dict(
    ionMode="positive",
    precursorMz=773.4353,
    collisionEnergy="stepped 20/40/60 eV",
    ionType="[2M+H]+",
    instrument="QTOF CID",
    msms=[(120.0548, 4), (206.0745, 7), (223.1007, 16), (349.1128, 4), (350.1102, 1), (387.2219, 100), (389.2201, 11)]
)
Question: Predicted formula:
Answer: C21H30N4OS
Question: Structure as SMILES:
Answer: CSCCC(NC(=O)C1CCC2CCCCC2C1)c1nnc2ccccn12
